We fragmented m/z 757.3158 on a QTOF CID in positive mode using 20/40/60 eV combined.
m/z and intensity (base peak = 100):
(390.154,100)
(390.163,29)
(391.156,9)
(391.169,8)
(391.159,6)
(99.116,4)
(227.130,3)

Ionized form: [2M+Na]+. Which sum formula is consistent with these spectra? C19H21N5O3. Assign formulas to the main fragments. 390.154 C19H21N5NaO3+, 99.116 C7H15+. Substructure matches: amide, benzene ring, pyrazole, pyrimidine. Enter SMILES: O=C(CCC1CCOCC1)Nc1ccc(-n2ncc3c(=O)[nH]cnc32)cc1.
